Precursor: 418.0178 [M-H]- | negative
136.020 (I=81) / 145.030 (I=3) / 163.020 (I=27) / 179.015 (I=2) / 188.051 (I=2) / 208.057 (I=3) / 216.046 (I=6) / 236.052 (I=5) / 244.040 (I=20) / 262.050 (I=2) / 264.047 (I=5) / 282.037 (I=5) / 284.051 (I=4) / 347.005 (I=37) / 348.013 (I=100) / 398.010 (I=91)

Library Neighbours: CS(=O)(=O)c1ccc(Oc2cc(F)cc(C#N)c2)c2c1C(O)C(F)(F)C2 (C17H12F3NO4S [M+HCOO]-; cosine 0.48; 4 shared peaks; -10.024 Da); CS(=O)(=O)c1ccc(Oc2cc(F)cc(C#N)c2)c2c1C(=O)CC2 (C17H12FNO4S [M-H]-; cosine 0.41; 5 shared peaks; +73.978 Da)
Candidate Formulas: C17H10F5NO4S (0.0 ppm), C15H13ClF3N5S2 (-0.5 ppm), C13H14Cl2F3N3O5 (-2.8 ppm), C19H14ClNO6S (+4.9 ppm); 131 CHNOPSFCl formulas within 5 ppm
Formula: C17H10F5NO4S
Precursor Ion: C17H9F5NO4S-
Class: Ethers
Smiles: N#Cc1cc(F)cc(Oc2ccc(S(=O)(=O)C(F)F)c3c2CC(F)(F)C3O)c1
Name: (Rac)-PT2399
Instrument: Orbitrap ID-X
Collision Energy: stepped or merged NCE 15/20/60
